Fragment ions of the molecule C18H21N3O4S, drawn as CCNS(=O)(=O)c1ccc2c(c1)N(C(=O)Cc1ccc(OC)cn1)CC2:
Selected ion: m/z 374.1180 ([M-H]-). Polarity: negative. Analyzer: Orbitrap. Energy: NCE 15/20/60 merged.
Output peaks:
63.9620 (4) [O2S-], 64.9698 (8) [HO2S-], 105.0216 (3) [C6H3NO-], 108.0120 (16) [C2H6NO2S-], 133.0164 (31) [C7H3NO2-], 148.0397 (100) [C8H6NO2-], 161.1078 (2), 181.0197 (10) [C8H7NO2S-], 225.0696 (41) [C10H13N2O2S-], 256.1085 (7), 336.1019 (7), 374.1177 (14) [C18H20N3O4S-]
